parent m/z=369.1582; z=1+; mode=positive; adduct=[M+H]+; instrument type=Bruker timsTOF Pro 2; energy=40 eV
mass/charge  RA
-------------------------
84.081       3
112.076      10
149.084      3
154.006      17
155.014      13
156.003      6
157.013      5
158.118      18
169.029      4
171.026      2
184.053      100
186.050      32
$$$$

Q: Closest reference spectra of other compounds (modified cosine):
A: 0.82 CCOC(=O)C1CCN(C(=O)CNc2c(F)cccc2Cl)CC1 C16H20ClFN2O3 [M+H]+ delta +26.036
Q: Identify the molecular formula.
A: C18H25ClN2O4
Q: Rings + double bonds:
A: 7
Q: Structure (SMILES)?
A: CCOC(=O)C1CCN(C(=O)C(C)Nc2cc(Cl)ccc2OC)CC1
